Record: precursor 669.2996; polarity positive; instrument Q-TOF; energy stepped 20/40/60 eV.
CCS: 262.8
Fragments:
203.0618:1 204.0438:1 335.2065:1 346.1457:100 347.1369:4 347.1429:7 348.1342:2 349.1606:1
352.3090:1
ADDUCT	[2M+Na]+
FORMULA	C17H25NO3S
FRAGMENTS	346.1457 C17H25NNaO3S+
GROUPS	amide; sulfone; benzene ring
SMILES	CC(C)CS(=O)(=O)CC(=O)NC1CCCCc2ccccc21
NAME	2-(2-methylpropanesulfonyl)-N-{6,7,8,9-tetrahydro-5H-benzo[7]annulen-5-yl}acetamide
